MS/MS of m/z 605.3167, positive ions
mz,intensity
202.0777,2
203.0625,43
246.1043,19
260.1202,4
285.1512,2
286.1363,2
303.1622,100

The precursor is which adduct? [2M+H]+. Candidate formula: C16H19FN4O. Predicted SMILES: Cc1cc(C(=O)N2CCNC(C)C2)nn1-c1ccc(F)cc1. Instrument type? Bruker timsTOF Pro 2. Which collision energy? 20/40/60 eV combined. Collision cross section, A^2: 250.2.
